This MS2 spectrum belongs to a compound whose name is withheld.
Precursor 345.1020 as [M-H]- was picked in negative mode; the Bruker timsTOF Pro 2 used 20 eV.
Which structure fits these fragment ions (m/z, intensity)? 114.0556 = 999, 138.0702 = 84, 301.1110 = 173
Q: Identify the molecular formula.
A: C16H18N4O3S
Q: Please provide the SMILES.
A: Cc1ccc(Cc2nnc(NC(=O)N3CCC(C(=O)O)C3)s2)cc1
Q: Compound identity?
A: 1-({5-[(4-methylphenyl)methyl]-1,3,4-thiadiazol-2-yl}carbamoyl)pyrrolidine-3-carboxylic acid
